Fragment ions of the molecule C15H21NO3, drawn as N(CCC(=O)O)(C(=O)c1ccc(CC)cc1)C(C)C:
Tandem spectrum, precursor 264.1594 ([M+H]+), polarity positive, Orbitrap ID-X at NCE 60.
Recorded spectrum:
> 79.0539 447 "C6H7+"
> 95.0488 103 "C6H7O+"
> 103.0538 255 "C8H7+"
> 105.0695 335 "C8H9+"
> 123.0801 279
> 133.0645 1000 "C9H9O+"
